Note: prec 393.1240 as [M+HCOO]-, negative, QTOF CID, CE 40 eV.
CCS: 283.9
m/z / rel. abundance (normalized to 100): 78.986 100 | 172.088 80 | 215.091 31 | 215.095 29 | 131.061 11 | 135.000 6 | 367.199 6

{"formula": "C16H20N4O3S", "smiles": "Cc1nn(-c2ccccc2)cc1NC(=O)NC1(C)CCS(=O)(=O)C1"}
